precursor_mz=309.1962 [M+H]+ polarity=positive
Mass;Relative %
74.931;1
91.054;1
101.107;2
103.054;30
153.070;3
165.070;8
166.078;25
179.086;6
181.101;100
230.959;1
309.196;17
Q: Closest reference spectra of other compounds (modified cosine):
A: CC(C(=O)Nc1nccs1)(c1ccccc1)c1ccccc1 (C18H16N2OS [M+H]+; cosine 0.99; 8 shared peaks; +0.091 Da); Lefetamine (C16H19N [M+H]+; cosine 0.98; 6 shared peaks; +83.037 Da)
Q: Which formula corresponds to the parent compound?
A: C20H24N2O
Q: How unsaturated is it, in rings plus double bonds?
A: 10
Q: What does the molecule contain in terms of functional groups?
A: amide, tertiary amine, benzene ring, piperazine
Q: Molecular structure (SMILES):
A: CN1CCN(C(=O)C(C)(c2ccccc2)c2ccccc2)CC1
Q: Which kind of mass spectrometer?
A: Orbitrap ID-X
Q: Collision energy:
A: NCE 15/20/30/60 merged
